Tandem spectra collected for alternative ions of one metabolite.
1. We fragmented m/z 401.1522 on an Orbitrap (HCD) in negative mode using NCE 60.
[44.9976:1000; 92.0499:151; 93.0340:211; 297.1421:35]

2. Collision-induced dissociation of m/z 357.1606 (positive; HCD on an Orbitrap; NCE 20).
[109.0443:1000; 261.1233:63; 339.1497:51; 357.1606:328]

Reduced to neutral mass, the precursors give 356.1540 from 401.1522 as [M+HCOO]-, 356.1533 from 357.1606 as [M+H]+.
Give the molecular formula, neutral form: C20H21FN2O3. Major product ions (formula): from the [M+HCOO]- precursor, 297.1421 C18H18FN2O-, 93.0340 C6H5O-, 92.0499 C6H6N-. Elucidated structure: O=C(COc1ccccc1)NCC1CC(=O)N(Cc2ccc(F)cc2)C1.
